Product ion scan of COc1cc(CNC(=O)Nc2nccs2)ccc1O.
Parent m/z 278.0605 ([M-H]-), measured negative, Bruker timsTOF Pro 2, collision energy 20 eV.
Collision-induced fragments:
strong (>30%): 99.0028 [C3H3N2S-]
medium (5-30%): 142.0084 [C4H4N3OS-] 152.0712 [C8H10NO2-]
weak (<5%): 137.0514
